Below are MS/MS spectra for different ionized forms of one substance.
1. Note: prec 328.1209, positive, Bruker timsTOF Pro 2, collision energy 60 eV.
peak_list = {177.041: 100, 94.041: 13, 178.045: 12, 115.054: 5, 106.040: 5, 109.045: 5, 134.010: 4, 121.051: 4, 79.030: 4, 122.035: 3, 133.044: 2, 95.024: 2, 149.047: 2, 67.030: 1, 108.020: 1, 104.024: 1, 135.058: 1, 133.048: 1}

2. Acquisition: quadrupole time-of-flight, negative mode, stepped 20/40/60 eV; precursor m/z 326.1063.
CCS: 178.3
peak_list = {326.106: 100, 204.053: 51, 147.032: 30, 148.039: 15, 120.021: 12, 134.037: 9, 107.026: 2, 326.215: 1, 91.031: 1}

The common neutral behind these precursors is 327.1136 from 328.1209 as [M+H]+; 327.1136 from 326.1063 as [M-H]-.
{"formula": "C16H14FN5O2", "fragments": "from the [M-H]- precursor, 204.053 C8H6N5O2-; 147.032 C6H3N4O-; 120.021 C5H2N3O-", "smiles": "Cn1nc(C(=O)N2CC(c3ccccc3F)C2)c2nc[nH]c(=O)c21"}
